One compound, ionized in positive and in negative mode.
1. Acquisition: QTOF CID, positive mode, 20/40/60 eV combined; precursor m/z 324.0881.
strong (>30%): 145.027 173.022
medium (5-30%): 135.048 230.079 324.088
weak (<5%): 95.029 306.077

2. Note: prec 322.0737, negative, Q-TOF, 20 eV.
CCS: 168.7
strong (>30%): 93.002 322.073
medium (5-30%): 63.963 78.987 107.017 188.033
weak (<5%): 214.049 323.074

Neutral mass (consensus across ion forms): 323.0808 from 324.0881 as [M+H]+, 323.0810 from 322.0737 as [M-H]-
formula: C13H16F3NO3S
fragments: from the [M-H]- precursor, 188.033 C8H5F3NO-, 107.017 C3H7O2S-, 93.002 C2H5O2S-, 78.987 CH3O2S-, 63.963 O2S-
smiles: CCS(=O)(=O)CC(C)NC(=O)c1ccc(C(F)(F)F)cc1
